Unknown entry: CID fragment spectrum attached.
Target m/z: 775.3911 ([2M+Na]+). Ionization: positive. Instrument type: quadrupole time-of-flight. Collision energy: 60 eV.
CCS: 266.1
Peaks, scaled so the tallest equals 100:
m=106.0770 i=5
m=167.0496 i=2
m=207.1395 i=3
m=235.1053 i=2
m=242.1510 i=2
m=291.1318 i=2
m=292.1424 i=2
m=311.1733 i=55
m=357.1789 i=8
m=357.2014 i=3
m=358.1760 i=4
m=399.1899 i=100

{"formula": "C20H28N2O5", "smiles": "CC(=O)N(CC(=O)O)C1CCCN(C(=O)C(C)Oc2cccc(C)c2)CC1", "name": "2-(N-{1-[2-(3-methylphenoxy)propanoyl]azepan-4-yl}acetamido)acetic acid"}
